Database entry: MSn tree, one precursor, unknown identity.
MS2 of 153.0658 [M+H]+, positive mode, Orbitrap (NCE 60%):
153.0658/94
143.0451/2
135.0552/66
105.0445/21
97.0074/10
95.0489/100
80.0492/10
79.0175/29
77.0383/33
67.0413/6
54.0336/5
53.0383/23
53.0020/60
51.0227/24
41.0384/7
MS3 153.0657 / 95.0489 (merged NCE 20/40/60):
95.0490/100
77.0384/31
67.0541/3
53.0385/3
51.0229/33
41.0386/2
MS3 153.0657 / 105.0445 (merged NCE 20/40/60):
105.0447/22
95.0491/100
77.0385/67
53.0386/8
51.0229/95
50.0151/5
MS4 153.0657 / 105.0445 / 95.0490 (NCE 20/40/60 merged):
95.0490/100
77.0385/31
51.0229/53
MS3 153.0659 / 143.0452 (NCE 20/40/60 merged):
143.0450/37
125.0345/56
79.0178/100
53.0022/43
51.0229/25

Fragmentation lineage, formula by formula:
C7H9N2O2+, minus CH2N2O gives C6H7O+
C7H9N2O2+, minus CH4O2 gives C6H5N2+
{"formula": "C7H8N2O2", "smiles": "O=C(O)c1cc2n(n1)CCC2", "name": "5,6-dihydro-4H-pyrrolo[1,2-b]pyrazole-2-carboxylic acid"}
